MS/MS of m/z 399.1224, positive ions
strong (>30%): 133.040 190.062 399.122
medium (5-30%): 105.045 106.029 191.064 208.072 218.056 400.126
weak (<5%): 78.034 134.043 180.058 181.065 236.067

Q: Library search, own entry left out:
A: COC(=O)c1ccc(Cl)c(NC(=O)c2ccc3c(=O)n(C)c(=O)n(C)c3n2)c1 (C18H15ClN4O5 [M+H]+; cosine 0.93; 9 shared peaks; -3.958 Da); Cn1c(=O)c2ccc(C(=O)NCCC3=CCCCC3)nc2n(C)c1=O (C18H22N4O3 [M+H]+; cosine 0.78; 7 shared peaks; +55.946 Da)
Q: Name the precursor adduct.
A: [M+H]+
Q: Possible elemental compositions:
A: C20H19ClN4O3 (+1.4 ppm), C13H21F2N4O6P (-3.9 ppm), C21H22N2O2S2 (+7.2 ppm); 188 CHNOPSFCl formulas within 10 ppm
Q: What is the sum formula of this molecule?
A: C20H19ClN4O3
Q: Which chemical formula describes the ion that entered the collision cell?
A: C20H20ClN4O3+
Q: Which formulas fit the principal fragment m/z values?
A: 218.056 C10H8N3O3+; 190.062 C9H8N3O2+; 78.034 C5H4N+
Q: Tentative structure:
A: Cn1c(=O)c2ccc(C(=O)N3CCCCc4cc(Cl)ccc43)nc2n(C)c1=O
Q: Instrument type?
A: Bruker timsTOF Pro 2
Q: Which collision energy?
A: 20/40/60 eV combined
Q: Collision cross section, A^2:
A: 195.1
